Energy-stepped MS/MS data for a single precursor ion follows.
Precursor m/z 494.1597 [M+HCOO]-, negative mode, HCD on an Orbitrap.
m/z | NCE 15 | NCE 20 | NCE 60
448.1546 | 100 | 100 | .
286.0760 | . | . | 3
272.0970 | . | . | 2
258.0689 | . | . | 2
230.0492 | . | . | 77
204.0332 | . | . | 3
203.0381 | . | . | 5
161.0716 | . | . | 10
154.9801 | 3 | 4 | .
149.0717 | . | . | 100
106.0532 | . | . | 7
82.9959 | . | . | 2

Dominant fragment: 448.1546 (C24H23ClN5O2-) at low energy, 149.0717 (C8H9N2O-) at high energy.
Major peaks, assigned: 448.1546 C24H23ClN5O2-; 230.0492 C12H9ClN3-; 161.0716 C9H9N2O-; 149.0717 C8H9N2O-. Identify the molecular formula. C24H24ClN5O2. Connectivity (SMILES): CC(=O)Nc1ccc(NC(=O)C2CCCN(c3ccc(-c4ccc(Cl)cc4)nn3)C2)cc1.
